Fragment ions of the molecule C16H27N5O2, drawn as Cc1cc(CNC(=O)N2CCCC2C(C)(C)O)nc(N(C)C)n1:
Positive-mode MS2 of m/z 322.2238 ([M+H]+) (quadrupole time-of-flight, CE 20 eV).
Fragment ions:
112.1128	3	C7H14N+
130.1231	14	C7H16NO+
193.1090	100	C9H13N4O+
304.2135	8	C16H26N5O+
322.2242	31	C16H28N5O2+
